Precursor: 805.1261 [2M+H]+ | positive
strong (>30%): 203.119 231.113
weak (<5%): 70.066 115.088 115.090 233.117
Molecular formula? C19H19BrN2O3. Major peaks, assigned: 231.113 C13H15N2O2+, 203.119 C12H15N2O+. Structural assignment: O=C1NCCCC1NC(=O)C(Oc1ccc(Br)cc1)c1ccccc1. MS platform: Bruker timsTOF Pro 2. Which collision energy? 60 eV. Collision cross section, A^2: 271.7.
